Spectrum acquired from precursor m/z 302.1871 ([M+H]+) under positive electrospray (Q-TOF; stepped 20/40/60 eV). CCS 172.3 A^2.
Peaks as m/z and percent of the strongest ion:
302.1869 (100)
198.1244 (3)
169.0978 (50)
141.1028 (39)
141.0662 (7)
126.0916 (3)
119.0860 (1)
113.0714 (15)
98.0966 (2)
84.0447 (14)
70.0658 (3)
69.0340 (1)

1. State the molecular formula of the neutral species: C17H23N3O2
2. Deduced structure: CC1(C)NC(=O)N(CCCN2CCc3ccccc3C2)C1=O
